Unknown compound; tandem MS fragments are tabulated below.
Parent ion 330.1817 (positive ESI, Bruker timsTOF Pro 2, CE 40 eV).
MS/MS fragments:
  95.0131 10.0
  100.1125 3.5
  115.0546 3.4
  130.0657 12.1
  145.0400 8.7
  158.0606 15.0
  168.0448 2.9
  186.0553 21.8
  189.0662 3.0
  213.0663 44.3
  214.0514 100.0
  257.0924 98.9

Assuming [M+H]+, subtracting the adduct gives 330.1817 - 1.0073 = 329.1744 Da for the neutral.
Of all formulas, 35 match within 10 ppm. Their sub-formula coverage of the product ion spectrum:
C9H25FN7O3P +1.1 ppm, 63%
C18H23N3O3 +1.5 ppm, 100%
C10H27N5O5S +3.4 ppm, 53%
C13H24ClN7O +4.1 ppm, 56%
Note: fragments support C18H23N3O3 best. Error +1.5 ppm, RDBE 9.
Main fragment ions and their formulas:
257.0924 C14H13N2O3+, loss of diethylamine (C4H11N)
214.0514 C12H8NO3+, loss of C6H16N2
213.0663 C12H9N2O2+, loss of C6H15NO
186.0553 C11H8NO2+, loss of C7H16N2O
158.0606 C10H8NO+, loss of C8H16N2O2
Q: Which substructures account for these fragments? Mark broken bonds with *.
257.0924 *CCNC(=O)c1cccc(NC(=O)c2ccco2)c1
214.0514 *C(=O)c1cccc(NC(=O)c2ccco2)c1
186.0553 *c1cccc(NC(=O)c2ccco2)c1
These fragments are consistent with N-(3-{[2-(diethylamino)ethyl]carbamoyl}phenyl)furan-2-carboxamide, C18H23N3O3 (CCN(CC)CCNC(=O)c1cccc(NC(=O)c2ccco2)c1).
